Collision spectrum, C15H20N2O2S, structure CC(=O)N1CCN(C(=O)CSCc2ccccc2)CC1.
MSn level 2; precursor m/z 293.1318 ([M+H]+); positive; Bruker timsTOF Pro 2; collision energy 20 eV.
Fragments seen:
87.093	32	C4H11N2+
91.055	999	C7H7+
129.103	298	C6H13N2O+
251.122	162	C13H19N2OS+
293.133	321	C15H21N2O2S+
